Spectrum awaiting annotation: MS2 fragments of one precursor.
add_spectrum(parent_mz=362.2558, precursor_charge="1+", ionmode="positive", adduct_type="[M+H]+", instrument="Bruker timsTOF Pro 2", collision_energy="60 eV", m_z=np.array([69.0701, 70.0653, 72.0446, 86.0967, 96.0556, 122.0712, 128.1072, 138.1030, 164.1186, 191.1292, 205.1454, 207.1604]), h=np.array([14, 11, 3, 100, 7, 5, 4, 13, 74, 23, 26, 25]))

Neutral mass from [M+H]+: 362.2558 - 1.0073 = 361.2485 Da.
Searched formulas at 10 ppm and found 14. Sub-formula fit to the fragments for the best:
C19H31N5O2 +2.1 ppm, 100%
C14H29F2N9 -8.0 ppm, 84%
C17H30F3N5 +8.8 ppm, 84%
Result: C19H31N5O2 explains the most MS/MS signal at +2.1 ppm, RDBE 7.
Going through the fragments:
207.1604 C11H19N4+, loss of C8H13NO2
205.1454 C11H17N4+, loss of C8H15NO2
191.1292 C10H15N4+, loss of C9H17NO2
164.1186 C9H14N3+, loss of C10H18N2O2
138.1030 C7H12N3+, loss of C12H20N2O2
96.0556 C4H6N3+, loss of C15H26N2O2
86.0967 C5H12N+, loss of C14H20N4O2; leucine/isoleucine immonium
70.0653 C4H8N+, loss of C15H24N4O2
69.0701 C5H9+, loss of C14H23N5O2
Answer: C19H31N5O2, CCC(C)C(NC(C)=O)C(=O)N1CCn2c(C3CCCC3)nnc2C1C
